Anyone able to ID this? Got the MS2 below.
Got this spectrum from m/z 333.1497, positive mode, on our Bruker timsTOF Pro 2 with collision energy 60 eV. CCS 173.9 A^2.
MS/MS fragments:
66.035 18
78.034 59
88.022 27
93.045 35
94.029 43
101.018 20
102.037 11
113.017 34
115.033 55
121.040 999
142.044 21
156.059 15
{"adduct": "[M+H]+", "formula": "C15H20N6OS", "smiles": "CCc1nsc(N2CCCN(C(=O)Nc3cccnc3)CC2)n1"}
